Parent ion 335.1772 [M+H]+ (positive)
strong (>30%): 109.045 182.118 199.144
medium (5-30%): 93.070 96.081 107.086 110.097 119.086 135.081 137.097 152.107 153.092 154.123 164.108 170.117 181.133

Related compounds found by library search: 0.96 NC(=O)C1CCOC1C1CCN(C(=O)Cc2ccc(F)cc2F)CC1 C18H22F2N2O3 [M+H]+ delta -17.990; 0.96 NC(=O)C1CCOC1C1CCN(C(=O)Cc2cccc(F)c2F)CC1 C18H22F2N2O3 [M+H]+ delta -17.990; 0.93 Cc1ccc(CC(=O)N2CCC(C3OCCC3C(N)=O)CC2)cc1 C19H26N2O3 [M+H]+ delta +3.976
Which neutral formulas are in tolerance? C18H23FN2O3 (+2.0 ppm), C12H24FN6O2P (+5.0 ppm), C13H23F5N2O2 (+5.8 ppm), C11H20F2N8O2 (+6.6 ppm), C15H24F6O (-9.6 ppm); 39 CHNOPSFCl formulas within 10 ppm
Molecular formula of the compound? C18H23FN2O3
Annotate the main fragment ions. 199.144 C10H19N2O2+, 182.118 C10H16NO2+, 164.108 C10H14NO+, 152.107 C9H14NO+, 109.045 C7H6F+
Which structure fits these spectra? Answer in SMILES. NC(=O)C1CCOC1C1CCN(C(=O)Cc2ccc(F)cc2)CC1
Compound: (2R,3S)-2-{1-[2-(4-fluorophenyl)acetyl]piperidin-4-yl}oxolane-3-carboxamide
Which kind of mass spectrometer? Bruker timsTOF Pro 2
Collision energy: 40 eV
CCS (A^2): 178.8
